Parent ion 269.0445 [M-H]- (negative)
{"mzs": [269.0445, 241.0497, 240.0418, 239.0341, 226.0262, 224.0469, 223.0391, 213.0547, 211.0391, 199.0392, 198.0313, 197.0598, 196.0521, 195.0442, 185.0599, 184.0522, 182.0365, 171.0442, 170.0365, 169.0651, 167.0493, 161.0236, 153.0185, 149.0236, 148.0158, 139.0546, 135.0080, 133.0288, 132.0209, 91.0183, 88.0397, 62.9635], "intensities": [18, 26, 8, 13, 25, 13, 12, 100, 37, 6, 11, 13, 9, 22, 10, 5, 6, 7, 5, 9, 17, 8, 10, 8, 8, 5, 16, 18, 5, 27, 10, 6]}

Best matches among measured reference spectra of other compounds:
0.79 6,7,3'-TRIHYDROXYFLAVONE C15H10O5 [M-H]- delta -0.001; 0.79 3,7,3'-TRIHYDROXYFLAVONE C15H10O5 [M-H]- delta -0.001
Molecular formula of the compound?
C15H10O5
Determine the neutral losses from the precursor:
CO (carbon monoxide) to 241.0497
Which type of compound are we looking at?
Isoflavonoids
NP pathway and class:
Shikimates and Phenylpropanoids / Isoflavonoids
Which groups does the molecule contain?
phenol, benzene ring
Report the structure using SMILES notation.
O=c1c(-c2ccc(O)c(O)c2)coc2cc(O)ccc12
Chemical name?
3',4',7-Trihydroxyisoflavone
Instrument:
Orbitrap ID-X
Collision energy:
NCE 60
